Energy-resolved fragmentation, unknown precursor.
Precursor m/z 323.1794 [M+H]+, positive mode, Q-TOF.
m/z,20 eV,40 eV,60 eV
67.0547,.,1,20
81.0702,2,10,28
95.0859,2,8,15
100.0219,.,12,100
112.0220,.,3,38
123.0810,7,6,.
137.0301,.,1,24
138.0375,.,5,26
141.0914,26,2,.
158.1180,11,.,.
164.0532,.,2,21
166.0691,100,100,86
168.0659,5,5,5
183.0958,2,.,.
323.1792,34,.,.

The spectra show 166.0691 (C9H12NS+) as the strongest signal at low energy, with 100.0219 (C4H6NS+) taking its place at high energy.
1. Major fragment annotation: 166.0691 C9H12NS+, 164.0532 C9H10NS+, 158.1180 C8H16NO2+, 141.0914 C8H13O2+, 138.0375 C7H8NS+, 137.0301 C7H7NS+, 112.0220 C5H6NS+, 100.0219 C4H6NS+
2. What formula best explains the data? C17H26N2O2S
3. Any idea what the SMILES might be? Cc1csc(C2(NC(=O)CCC3CCC(C)O3)CCCC2)n1
